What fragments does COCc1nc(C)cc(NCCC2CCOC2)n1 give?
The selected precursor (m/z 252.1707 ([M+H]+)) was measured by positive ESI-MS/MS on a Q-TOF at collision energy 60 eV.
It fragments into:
ions <- data.frame(mass_to_charge = c(80.050, 81.046, 93.045, 95.061, 106.053, 107.061, 135.080, 174.104),
  y = c(49, 56, 25, 27, 59, 100, 40, 30),
  ion = c("C5H6N+", NA, "C5H5N2+", "C5H7N2+", "C6H6N2+", "C6H7N2+", NA, "C10H12N3+"))
CCS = 162.0
